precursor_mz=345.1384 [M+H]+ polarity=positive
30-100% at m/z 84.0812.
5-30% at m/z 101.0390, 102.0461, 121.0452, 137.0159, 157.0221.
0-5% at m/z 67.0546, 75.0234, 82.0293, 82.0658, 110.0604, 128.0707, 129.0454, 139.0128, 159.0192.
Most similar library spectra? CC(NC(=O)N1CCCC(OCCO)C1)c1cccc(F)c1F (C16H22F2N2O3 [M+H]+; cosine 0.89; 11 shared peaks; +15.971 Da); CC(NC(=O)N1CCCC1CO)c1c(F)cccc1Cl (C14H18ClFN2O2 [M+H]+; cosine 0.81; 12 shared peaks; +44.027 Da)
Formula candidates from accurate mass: C16H22ClFN2O3 (+2.4 ppm), C12H21ClN8S (+3.7 ppm), C14H19ClF2N6 (-4.8 ppm); 72 CHNOPSFCl formulas within 10 ppm
Elemental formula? C16H22ClFN2O3
Annotated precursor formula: C16H23ClFN2O3+
Interpreted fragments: 157.0221 C8H7ClF+, 121.0452 C8H6F+, 102.0461 C8H6+, 101.0390 C8H5+, 84.0812 C5H10N+
Indicative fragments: 84.0812 = tetrahydropyridinium (piperidine type)
Structure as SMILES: CC(NC(=O)N1CCCC(OCCO)C1)c1c(F)cccc1Cl
Name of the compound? N-[1-(2-chloro-6-fluorophenyl)ethyl]-3-(2-hydroxyethoxy)piperidine-1-carboxamide
Instrument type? Bruker timsTOF Pro 2
Energy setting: 60 eV
CCS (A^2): 171.2
